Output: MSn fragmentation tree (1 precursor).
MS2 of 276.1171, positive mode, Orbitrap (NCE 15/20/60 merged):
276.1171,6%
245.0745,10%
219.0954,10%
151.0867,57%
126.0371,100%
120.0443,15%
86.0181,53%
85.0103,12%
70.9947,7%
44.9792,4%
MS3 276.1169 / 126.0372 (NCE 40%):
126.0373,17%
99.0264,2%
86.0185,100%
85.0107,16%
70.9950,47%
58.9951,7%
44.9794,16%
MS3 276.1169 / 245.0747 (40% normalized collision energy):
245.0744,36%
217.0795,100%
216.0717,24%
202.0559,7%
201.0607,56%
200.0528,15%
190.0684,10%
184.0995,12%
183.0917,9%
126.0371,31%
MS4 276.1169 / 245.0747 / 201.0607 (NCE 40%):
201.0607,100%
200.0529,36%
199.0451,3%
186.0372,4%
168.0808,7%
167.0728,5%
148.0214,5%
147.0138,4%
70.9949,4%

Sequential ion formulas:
C14H18N3OS+, minus C8H10N2O gives C6H8NS+
C14H18N3OS+, minus CH5N gives C13H13N2OS+, minus CH2NO gives C12H11NS+
Question: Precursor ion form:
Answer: [M+H]+
Question: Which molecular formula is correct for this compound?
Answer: C14H17N3OS
Question: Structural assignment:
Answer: CNC(=O)c1ccc(NCc2nc(C)c(C)s2)cc1
